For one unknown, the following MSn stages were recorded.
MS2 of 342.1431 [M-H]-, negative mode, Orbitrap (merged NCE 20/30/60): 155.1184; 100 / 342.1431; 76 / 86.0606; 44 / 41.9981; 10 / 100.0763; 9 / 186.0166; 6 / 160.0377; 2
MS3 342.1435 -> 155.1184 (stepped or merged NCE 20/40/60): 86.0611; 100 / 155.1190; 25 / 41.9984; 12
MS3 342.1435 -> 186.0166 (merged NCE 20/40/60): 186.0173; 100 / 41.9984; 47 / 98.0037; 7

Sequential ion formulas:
C16H19F3N3O2- -(C8H4F3NO)-> C8H15N2O-
1. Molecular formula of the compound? C16H20F3N3O2
2. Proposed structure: CC(C)C(=O)N1CCN(C(=O)Nc2ccccc2C(F)(F)F)CC1
